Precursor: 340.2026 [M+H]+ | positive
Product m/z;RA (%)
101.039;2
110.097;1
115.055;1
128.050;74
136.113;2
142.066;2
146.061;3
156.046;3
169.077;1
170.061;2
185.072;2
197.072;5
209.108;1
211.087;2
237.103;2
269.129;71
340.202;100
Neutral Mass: 339.1947
Formula: C20H25N3O2
Fragments: 269.129 C16H17N2O2+, 197.072 C12H9N2O+, 128.050 C9H6N+
Smiles: COC1CC(CN2CCCC2)N(C(=O)c2nccc3ccccc23)C1
Instrument: Bruker timsTOF Pro 2
Collision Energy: stepped 20/40/60 eV
Ccs: 182.4
